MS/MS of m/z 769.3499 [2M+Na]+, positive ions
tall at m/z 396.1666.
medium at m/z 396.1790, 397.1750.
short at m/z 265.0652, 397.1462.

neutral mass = 373.1790
formula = C23H23N3O2
instrument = Bruker timsTOF Pro 2
collision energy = 60 eV
ccs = 275.5
